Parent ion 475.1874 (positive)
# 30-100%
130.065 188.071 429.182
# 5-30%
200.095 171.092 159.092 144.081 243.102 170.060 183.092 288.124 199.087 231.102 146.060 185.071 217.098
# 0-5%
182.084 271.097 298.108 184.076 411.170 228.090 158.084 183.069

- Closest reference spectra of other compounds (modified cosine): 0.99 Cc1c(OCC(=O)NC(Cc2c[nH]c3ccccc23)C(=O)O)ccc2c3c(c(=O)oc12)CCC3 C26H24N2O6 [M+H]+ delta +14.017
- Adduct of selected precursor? [M+H]+
- Possible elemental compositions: C14H32Cl2N10O2S (-1.3 ppm), C23H22F4N6O (+2.1 ppm), C27H26N2O6 (+2.2 ppm), C19H36ClFN2O4S2 (+2.6 ppm), C17H24F2N8O6 (+3.0 ppm); 146 CHNOPSFCl formulas within 5 ppm
- Assigned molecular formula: C27H26N2O6
- Give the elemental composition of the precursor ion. C27H27N2O6+
- Determine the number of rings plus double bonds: 16
- Chemical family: Organic acids and derivatives > Carboxylic acids and derivatives
- Candidate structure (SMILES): Cc1c(OCC(=O)NC(Cc2c[nH]c3ccccc23)C(=O)O)ccc2c3c(c(=O)oc12)CCCC3
- What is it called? EiM07-17243
- Instrument: Orbitrap ID-X
- Which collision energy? NCE 30%
